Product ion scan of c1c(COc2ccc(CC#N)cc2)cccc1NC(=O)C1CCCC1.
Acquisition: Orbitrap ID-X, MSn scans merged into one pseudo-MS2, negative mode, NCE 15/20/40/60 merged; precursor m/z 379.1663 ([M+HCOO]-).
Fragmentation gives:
STRONG: 132.0449 | MEDIUM: 44.9977, 333.1611 | WEAK: 306.1500
